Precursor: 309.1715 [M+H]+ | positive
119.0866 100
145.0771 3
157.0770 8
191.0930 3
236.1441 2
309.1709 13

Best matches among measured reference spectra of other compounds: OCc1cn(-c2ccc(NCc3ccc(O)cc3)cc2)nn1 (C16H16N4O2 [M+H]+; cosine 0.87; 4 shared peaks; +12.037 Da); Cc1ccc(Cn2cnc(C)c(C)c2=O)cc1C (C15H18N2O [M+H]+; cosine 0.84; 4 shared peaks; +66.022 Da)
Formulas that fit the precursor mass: C18H20N4O (+1.7 ppm), C14H25FO6 (+2.3 ppm), C15H26F2O2S (+6.7 ppm), C12H25ClN4O3 (+8.8 ppm); 24 CHNOPSFCl formulas within 10 ppm
Assigned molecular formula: C18H20N4O
Candidate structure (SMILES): Cc1ccc(CNc2ccc(-n3cc(CO)nn3)cc2)c(C)c1
Instrument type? Bruker timsTOF Pro 2
Energy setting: 20 eV
Collision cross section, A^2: 177.0
